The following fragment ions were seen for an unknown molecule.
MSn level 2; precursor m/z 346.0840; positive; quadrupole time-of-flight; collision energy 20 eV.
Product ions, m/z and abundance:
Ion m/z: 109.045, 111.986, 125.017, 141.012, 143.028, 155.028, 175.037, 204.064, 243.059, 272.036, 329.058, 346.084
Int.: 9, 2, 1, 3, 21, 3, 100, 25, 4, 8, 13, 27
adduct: [M+H]+
precursor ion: C14H15F3N3O2S+
formula: C14H14F3N3O2S
smiles: CN(Cc1ccccc1OC(F)(F)F)C(=O)c1csc(CN)n1
